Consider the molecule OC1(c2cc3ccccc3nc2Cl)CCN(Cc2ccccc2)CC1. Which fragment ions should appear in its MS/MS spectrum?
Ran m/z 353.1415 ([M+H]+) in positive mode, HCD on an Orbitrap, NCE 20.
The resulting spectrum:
High [over 30%] | 353.1414 [C21H22ClN2O+]
Mid [5 to 30%] | 335.1310 [C21H20ClN2+]
Low [up to 5%] | 91.0538 [C7H7+]
